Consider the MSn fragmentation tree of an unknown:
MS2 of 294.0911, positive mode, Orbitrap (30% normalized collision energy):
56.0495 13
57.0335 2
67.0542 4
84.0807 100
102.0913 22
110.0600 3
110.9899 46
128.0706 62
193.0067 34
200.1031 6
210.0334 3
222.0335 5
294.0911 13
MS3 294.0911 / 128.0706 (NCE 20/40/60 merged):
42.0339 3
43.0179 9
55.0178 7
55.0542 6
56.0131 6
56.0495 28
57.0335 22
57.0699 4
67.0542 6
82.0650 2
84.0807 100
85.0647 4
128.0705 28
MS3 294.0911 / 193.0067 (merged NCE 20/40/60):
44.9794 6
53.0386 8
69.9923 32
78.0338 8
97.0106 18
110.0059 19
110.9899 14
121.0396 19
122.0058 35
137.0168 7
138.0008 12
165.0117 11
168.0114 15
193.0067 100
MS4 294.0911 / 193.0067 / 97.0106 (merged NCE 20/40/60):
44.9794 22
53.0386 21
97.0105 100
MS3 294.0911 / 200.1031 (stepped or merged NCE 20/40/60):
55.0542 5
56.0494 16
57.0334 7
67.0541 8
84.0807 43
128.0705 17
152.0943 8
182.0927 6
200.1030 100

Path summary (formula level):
C13H16N3O3S+, minus C7H6N2OS gives C6H10NO2+
C13H16N3O3S+, minus C5H11NO gives C8H5N2O2S+
So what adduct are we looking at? [M+H]+. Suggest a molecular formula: C13H15N3O3S. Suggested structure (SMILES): O=C(Nc1cc(-c2cccs2)on1)N1CCC(O)CC1. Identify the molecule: 4-hydroxy-N-[5-(thiophen-2-yl)-1,2-oxazol-3-yl]piperidine-1-carboxamide.
